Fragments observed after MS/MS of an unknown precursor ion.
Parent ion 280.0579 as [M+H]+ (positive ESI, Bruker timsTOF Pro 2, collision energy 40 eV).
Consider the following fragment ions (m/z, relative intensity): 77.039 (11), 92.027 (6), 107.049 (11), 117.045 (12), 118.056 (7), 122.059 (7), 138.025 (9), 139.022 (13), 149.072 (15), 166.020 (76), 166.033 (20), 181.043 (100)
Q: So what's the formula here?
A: C12H13N3OS2
Q: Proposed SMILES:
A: N(c1cccc(OC)c1)c1nnc(SCC=C)s1
